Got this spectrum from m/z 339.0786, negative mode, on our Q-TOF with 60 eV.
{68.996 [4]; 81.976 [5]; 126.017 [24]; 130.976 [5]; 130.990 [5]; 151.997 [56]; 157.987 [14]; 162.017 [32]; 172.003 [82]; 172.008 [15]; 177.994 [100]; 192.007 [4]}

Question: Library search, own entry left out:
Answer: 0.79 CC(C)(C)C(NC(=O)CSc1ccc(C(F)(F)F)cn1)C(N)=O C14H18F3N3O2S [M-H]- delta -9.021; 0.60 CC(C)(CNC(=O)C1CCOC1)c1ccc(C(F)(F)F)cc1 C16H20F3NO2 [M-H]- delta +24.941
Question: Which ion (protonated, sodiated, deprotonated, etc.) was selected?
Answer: [M-H]-
Question: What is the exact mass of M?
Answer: 340.0857
Question: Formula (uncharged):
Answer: C16H15F3N2OS
Question: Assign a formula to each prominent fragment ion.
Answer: 177.994 C6H3F3NS-, 172.003 C7H4F2NS-, 151.997 C7H3FNS-
Question: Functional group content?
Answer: amide, thioether, benzene ring, pyridine, trifluoromethyl
Question: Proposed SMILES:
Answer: O=C(CSc1ccc(C(F)(F)F)cn1)NCCc1ccccc1
